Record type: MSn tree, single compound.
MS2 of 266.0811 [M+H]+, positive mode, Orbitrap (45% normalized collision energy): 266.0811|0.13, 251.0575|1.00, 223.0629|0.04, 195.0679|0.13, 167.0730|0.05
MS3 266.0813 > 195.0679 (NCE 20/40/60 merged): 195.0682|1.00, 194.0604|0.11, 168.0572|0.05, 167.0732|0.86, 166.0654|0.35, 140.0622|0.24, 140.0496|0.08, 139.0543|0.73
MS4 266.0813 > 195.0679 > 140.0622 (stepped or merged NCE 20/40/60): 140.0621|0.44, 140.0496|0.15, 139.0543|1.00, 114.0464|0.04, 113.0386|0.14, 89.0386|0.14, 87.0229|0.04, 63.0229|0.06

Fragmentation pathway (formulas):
C16H12NO3+ -(C3H3O2)-> C13H9NO+ -(C2HNO)-> C11H8+
formula: C16H11NO3
name: Piperolactam A
smiles: COc1cc2c3c(cc4ccccc4c3c1O)NC2=O
